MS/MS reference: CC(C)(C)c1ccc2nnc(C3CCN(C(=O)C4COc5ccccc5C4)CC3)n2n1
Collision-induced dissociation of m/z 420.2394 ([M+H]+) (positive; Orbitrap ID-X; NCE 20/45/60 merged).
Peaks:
# high
260.1870 / 420.2391
# mid
105.0698 / 133.0647 / 204.1245 / 57.0698 / 177.1136 / 402.2286
